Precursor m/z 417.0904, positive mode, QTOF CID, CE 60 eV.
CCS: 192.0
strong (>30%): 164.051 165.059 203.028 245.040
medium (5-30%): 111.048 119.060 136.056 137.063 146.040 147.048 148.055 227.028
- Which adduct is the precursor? [M+H]+
- Mass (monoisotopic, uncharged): 416.0818
- Ion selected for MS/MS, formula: C18H17F4N2O3S+
- Which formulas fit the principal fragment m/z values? 203.028 C7H8FN2O2S+, 164.051 C9H7FNO+, 148.055 C9H7FN+, 146.040 C9H5FN+, 136.056 C8H7FN+
- Write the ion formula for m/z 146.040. C9H5FN+
- Interpret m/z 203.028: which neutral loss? C11H9F3O
- Deduce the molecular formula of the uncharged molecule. C18H16F4N2O3S
- Index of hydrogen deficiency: 10
- What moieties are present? lactam; sulfonamide; benzene ring; trifluoromethyl; aryl fluoride
- Structure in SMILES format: CC(NS(=O)(=O)c1cc2c(cc1F)NC(=O)CC2)c1ccccc1C(F)(F)F
- What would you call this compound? 7-fluoro-2-oxo-N-{1-[2-(trifluoromethyl)phenyl]ethyl}-1,2,3,4-tetrahydroquinoline-6-sulfonamide
